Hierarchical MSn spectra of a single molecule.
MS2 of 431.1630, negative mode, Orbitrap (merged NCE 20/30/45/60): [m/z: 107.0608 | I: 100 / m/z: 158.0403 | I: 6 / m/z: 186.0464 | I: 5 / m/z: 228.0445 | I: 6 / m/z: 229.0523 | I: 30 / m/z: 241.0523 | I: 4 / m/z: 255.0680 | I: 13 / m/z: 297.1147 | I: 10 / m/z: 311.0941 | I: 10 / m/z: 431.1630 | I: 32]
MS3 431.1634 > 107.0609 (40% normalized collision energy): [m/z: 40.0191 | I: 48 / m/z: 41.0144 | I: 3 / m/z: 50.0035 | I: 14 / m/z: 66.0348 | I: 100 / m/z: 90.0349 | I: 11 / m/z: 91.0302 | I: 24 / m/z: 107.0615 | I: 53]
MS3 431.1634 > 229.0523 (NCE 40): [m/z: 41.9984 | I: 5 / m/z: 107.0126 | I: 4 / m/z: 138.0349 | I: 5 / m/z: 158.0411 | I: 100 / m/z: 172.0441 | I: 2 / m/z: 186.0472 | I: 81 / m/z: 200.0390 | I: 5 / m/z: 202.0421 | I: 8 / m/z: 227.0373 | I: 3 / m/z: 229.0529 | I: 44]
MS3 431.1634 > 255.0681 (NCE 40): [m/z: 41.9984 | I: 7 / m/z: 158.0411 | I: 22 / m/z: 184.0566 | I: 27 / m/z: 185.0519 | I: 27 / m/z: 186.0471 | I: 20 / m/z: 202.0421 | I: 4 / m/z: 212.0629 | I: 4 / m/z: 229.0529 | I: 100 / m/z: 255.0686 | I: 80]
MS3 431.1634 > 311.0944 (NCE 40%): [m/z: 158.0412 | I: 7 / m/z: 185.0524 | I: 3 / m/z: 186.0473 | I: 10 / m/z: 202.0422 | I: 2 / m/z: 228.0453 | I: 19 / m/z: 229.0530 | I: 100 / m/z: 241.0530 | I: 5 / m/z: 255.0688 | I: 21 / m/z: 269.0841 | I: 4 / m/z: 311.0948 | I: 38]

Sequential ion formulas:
C23H20FN6O2- -(C17H13FN4O2)-> C6H7N2-
Precursor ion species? [M-H]-
Chemical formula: C23H21FN6O2
Inferred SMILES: Cc1cccc(NC(=O)C2CCCN(c3ncnc4onc(-c5ccc(F)cc5)c34)C2)n1
